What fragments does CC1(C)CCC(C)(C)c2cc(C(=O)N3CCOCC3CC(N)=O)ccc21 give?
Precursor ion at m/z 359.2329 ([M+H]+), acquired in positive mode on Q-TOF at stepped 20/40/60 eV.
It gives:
91.055 2
131.086 6 C10H11+
145.102 5 C11H13+
157.102 3 C12H13+
172.125 7 C13H16+
200.120 4 C14H16O+
215.144 100 C15H19O+
342.207 24 C21H28NO3+
359.233 7 C21H31N2O3+
CCS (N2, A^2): 193.3
